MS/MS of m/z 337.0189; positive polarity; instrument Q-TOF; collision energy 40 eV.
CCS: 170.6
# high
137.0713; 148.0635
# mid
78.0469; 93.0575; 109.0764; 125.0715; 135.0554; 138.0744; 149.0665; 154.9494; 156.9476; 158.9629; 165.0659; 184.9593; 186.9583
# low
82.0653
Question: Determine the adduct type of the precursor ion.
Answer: [M+H]+
Question: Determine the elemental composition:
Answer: C14H13BrN2O3
Question: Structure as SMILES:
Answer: Cn1cccc(NC(=O)COc2ccc(Br)cc2)c1=O
Question: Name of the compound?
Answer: 2-(4-bromophenoxy)-N-(1-methyl-2-oxo-1,2-dihydropyridin-3-yl)acetamide
